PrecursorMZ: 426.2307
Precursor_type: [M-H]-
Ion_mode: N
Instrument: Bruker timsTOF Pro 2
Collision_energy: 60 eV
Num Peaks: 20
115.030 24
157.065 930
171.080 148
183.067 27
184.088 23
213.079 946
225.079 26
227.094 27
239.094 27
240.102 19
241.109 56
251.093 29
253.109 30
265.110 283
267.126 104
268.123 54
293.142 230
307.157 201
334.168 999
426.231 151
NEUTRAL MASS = 427.2372
PRECURSOR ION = C26H28N5O-
FRAGMENTS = 334.168 C19H20N5O-; 307.157 C18H19N4O-; 293.142 C17H17N4O-; 265.110 C15H13N4O-; 213.079 C11H9N4O-
NEUTRAL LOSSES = C7H8 (toluene) to 334.168
FORMULA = C26H29N5O
RDBE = 15
GROUPS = amide; tertiary amine; benzene ring; piperidine; pyrrolidine
SMILES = C1CC2C3CN(Cc4ccccc4)CC3C1CN2C(=O)c1ccc(-c2nnc(C)[nH]2)cc1
NAME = 4-benzyl-8-[4-(5-methyl-4H-1,2,4-triazol-3-yl)benzoyl]-4,8-diazatricyclo[5.2.2.0,2,6]undecane
